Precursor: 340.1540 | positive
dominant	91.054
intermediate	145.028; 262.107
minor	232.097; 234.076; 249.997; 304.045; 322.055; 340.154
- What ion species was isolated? [M+H]+
- Assigned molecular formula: C20H21NO4
- In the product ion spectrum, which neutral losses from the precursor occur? C6H6 (benzene) to 262.107
- What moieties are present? ester; lactam; benzene ring
- Inferred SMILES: CCOC(=O)COc1cccc2c1CCN(Cc1ccccc1)C2=O
- MS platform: Orbitrap ID-X
- Energy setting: 45% (normalized)
